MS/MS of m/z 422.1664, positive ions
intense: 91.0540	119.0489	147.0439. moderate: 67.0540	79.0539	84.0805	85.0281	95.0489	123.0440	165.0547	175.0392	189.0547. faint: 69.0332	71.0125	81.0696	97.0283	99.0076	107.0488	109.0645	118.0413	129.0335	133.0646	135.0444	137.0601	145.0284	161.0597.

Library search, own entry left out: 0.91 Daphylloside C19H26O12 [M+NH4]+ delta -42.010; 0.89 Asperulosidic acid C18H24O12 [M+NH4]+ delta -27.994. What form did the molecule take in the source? [M+NH4]+. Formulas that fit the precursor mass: C19H27ClFO4P (+1.5 ppm), C17H24O11 (+1.8 ppm), C16H26Cl2N6S (+2.2 ppm), C15H25F4N2O2PS (+3.8 ppm); 83 CHNOPSFCl formulas within 5 ppm. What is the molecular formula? C17H24O11. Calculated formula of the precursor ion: C17H28NO11+. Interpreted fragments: 189.0547 C11H9O3+, 175.0392 C10H7O3+, 147.0439 C9H7O2+, 119.0489 C8H7O+, 95.0489 C6H7O+, 91.0540 C7H7+, 85.0281 C4H5O2+, 67.0540 C5H7+. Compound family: Terpene glycosides. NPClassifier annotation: Terpenoids; Monoterpenoids. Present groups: ester, alcohol, methoxy, glycoside. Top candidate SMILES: COC(=O)C1=COC(OC2OC(CO)C(O)C(O)C2O)C2C(CO)=CC(O)C12. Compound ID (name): Deacetylasperulosidic acid methyl ester. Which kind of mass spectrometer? Orbitrap ID-X. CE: 60% (normalized).
